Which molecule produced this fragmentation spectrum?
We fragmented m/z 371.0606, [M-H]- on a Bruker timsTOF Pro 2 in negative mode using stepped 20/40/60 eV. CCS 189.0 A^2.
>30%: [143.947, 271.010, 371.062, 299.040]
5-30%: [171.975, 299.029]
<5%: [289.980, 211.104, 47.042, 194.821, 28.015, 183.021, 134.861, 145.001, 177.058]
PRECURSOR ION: C15H20BrN2O4-
FORMULA: C15H21BrN2O4
RDBE: 6
SMILES: C(C)n1cc(Br)cc1C(=O)N(CCC(=O)O)C1CCOCC1
